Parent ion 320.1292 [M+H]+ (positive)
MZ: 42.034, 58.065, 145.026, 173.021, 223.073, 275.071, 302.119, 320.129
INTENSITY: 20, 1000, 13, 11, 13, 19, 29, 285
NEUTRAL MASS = 319.1218
FORMULA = C15H20F3NOS
FRAGMENTS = 58.065 C3H8N+
DIAGNOSTIC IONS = 58.065 = dimethyliminium
SMILES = OC1(c2ccc(C(F)(F)F)cc2)CCSCC1CN(C)C
NAME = 3-((Dimethylamino)methyl)-4-(4-(trifluoromethyl)phenyl)tetrahydro-2H-thiopyran-4-ol
INSTRUMENT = Orbitrap ID-X, MSn scans merged into one pseudo-MS2
COLLISION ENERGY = NCE 20/30/40/60 merged
